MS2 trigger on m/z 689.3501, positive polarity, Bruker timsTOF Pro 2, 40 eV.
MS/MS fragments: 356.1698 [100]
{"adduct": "[2M+Na]+", "formula": "C16H23N5O3", "fragments": "356.1698 C16H23N5NaO3+", "rdbe": "8"}
